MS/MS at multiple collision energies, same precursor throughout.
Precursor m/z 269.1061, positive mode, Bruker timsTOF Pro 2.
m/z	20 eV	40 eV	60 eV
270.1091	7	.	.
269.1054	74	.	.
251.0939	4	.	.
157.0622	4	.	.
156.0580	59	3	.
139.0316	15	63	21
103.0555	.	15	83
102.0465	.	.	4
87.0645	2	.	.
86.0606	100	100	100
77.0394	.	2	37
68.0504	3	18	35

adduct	[M+H]+
formula	C13H17ClN2O2
smiles	O=C(NCCc1ccccc1Cl)C1CC(O)CN1
